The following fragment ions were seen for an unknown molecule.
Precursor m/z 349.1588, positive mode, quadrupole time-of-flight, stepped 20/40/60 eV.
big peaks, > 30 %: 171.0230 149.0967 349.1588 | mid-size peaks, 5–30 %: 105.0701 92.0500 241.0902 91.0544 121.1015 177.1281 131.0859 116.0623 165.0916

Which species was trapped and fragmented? [M+H]+. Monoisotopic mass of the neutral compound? 348.1508. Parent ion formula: C18H25N2O3S+. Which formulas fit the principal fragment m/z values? 241.0902 C12H17O3S+, 177.1281 C12H17O+, 149.0967 C10H13O+, 131.0859 C10H11+, 121.1015 C9H13+, 105.0701 C8H9+, 92.0500 C6H6N+, 91.0544 C7H7+. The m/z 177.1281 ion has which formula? C12H17O+. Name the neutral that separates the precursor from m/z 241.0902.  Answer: C6H8N2. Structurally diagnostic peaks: 91.0544 = benzyl/tropylium. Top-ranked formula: C18H24N2O3S. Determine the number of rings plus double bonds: 8. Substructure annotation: sulfonamide, benzene ring, pyridine. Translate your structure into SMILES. CCOc1cc(C)c(S(=O)(=O)NCc2ccccn2)cc1C(C)C. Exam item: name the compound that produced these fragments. 4-ethoxy-2-methyl-5-(propan-2-yl)-N-[(pyridin-2-yl)methyl]benzene-1-sulfonamide.
